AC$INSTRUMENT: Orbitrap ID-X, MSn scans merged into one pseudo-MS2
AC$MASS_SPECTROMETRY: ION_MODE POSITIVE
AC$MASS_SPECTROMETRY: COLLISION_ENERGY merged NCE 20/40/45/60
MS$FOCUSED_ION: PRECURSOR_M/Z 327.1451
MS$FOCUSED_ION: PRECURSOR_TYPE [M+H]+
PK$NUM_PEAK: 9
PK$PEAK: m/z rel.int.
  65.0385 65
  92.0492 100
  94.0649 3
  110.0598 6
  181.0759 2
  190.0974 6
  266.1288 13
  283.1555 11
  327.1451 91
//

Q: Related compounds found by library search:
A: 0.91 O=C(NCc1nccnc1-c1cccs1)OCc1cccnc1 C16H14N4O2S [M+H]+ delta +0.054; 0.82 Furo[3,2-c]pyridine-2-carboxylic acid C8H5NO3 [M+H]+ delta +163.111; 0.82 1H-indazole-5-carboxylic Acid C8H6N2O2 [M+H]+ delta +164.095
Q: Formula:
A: C17H18N4O3
Q: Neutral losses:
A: CO2 (carbon dioxide) to 283.1555
Q: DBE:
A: 11
Q: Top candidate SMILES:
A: O=C(NCc1ccnc(N2CCCC2=O)c1)OCc1cccnc1
